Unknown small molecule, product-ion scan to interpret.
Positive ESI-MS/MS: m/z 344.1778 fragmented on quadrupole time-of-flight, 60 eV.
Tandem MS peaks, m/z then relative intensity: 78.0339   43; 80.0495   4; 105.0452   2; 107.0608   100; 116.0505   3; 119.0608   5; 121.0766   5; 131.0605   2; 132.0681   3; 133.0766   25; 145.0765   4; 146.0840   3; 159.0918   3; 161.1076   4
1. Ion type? [M+H]+
2. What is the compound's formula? C19H22FN3O2
3. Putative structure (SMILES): c1(OCC(=O)N(C)C2CCN(c3ccccn3)CC2)ccccc1F
4. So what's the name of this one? 2-(2-fluorophenoxy)-N-methyl-N-[1-(pyridin-2-yl)piperidin-4-yl]acetamide
